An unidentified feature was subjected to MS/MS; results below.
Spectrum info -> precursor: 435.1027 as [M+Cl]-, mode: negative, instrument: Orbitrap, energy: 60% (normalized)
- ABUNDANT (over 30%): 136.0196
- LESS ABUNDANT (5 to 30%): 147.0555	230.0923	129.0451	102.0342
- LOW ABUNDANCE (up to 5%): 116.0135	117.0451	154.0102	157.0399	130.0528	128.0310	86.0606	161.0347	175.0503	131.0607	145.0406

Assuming [M+Cl]-, what neutral mass results? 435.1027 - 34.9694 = 400.1333 Da.
78 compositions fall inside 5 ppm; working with C20H18F2N4O3 (-3.5 ppm; RDBE 13).
Assign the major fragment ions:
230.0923 C12H12N3O2-, loss of C8H6ClF2NO
147.0555 C8H7N2O-, loss of C12H11ClF2N2O2
129.0451 C8H5N2-, loss of C12H13ClF2N2O3
116.0135 C7H2NO-, loss of C13H16ClF2N3O2
102.0342 C7H4N-, loss of C13H14ClF2N3O3
Parts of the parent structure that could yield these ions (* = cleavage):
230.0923 *n1nc(C(=O)N2CCOCC2)c2ccccc21
147.0555 *C(=O)c1nn(*)c2ccccc12
129.0451 *Cn1nc(*)c2ccccc21
Verdict: N-(2,4-DIFLUOROPHENYL)-2-[3-(MORPHOLINE-4-CARBONYL)-1H-INDAZOL-1-YL]ACETAMIDE, formula C20H18F2N4O3, SMILES O=C(Cn1nc(C(=O)N2CCOCC2)c2ccccc21)Nc1ccc(F)cc1F.
